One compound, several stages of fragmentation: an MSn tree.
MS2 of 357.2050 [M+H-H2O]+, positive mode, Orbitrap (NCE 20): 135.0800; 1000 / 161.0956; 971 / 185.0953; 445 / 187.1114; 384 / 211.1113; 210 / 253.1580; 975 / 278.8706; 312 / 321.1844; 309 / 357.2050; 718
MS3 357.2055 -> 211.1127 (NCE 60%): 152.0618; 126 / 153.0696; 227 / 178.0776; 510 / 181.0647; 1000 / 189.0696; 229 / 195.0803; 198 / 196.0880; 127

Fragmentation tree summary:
C22H29O4+ -(C7H14O3)-> C15H15O+
Composition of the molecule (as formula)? C22H30O5. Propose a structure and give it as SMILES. C12(C)CC(O)C3C(CC(C)C4=CC(=O)C=CC43C)C1CCC2(O)C(=O)CO. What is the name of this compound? methylprednisolone.
